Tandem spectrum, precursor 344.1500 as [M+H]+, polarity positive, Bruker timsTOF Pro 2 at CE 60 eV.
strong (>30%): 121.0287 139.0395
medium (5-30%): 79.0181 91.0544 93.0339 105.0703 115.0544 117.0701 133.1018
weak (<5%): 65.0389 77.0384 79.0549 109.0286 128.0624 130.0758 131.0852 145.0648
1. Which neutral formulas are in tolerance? C12H21N7O3S (+0.2 ppm), C19H21NO5 (+2.2 ppm), C14H21F4NO4 (+6.0 ppm), C14H19F2N5O3 (-8.4 ppm), C23H21NS (+9.5 ppm); 52 CHNOPSFCl formulas within 10 ppm
2. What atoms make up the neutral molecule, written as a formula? C19H21NO5
3. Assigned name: 2-methyl-5-{[(2-phenyloxan-3-yl)formamido]methyl}furan-3-carboxylic acid
4. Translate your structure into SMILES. Cc1oc(CNC(=O)C2CCCOC2c2ccccc2)cc1C(=O)O
